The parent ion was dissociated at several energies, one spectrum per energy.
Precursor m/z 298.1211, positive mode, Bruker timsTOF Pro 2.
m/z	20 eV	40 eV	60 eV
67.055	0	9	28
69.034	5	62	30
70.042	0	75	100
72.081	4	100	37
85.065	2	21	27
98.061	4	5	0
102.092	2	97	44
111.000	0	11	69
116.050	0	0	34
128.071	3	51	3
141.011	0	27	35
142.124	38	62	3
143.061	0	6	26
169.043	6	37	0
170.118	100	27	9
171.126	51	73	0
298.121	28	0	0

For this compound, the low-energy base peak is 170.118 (C9H16NO2+) and the high-energy base peak is 70.042 (C4H6O+).
Adduct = [M+H]+
Fragments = 171.126 C9H17NO2+; 170.118 C9H16NO2+; 169.043 C9H10ClO+; 142.124 C8H16NO+; 128.071 C6H10NO2+; 111.000 C6H4Cl+; 102.092 C5H12NO+; 85.065 C5H9O+
Formula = C15H20ClNO3
Smiles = CC(C)(Oc1cccc(Cl)c1)C(=O)NCC1CCOC1
